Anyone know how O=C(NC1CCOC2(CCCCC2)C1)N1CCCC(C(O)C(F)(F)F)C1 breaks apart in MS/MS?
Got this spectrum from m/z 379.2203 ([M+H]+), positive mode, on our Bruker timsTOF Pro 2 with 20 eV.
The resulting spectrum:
Mz = { 135.1172,153.1277,184.0946,210.0740,227.1006,253.1164,283.1270,379.2207 };
height = { 5,16,2,5,100,2,15,38 };
Collision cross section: 185.8
